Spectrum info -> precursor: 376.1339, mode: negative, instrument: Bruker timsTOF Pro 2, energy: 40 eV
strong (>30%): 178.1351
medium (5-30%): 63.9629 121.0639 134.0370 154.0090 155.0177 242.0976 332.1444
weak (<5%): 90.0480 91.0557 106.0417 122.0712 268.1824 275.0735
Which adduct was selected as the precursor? [M-H]-
Neutral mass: 377.1409
Formula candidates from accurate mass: C18H23N3O4S (+0.7 ppm), C10H19F4N7O4 (-6.1 ppm), C13H21F2N7O2S (-8.9 ppm), C21H19N3O4 (+9.6 ppm), C14H27Cl2F2N3O2 (-9.7 ppm); 95 CHNOPSFCl formulas within 10 ppm
Composition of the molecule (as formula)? C18H23N3O4S
Fragment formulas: 178.1351 C10H16N3-; 155.0177 C7H7O2S-; 154.0090 C5H4N3OS-
Groups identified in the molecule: carboxylic acid; sulfonamide; benzene ring; pyrazole
Structure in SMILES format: Cc1ccc(C(=O)O)cc1S(=O)(=O)Nc1cnn(CC(C)C)c1C1CC1
